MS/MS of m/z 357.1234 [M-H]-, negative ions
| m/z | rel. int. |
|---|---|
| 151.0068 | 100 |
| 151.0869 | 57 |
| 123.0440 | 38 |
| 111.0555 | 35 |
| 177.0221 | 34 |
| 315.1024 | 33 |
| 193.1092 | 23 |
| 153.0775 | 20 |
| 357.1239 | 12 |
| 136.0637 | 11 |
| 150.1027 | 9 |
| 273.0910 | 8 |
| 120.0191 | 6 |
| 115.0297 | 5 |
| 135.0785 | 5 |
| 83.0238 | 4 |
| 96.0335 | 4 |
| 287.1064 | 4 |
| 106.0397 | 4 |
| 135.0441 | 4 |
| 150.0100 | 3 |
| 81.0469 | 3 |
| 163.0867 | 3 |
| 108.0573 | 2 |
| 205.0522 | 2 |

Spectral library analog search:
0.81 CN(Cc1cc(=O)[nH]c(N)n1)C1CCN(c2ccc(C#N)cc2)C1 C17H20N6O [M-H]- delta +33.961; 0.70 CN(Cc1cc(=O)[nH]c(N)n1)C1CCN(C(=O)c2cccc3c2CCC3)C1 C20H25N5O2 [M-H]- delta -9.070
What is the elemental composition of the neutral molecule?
C17H19ClN6O
Tentative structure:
CN(Cc1cc(=O)[nH]c(N)n1)C1CCN(c2cc(Cl)ccc2C#N)C1
State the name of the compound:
2-(3-{[(2-amino-6-oxo-1,6-dihydropyrimidin-4-yl)methyl](methyl)amino}pyrrolidin-1-yl)-4-chlorobenzonitrile
Instrument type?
Bruker timsTOF Pro 2
Energy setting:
40 eV
Collision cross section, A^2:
190.9
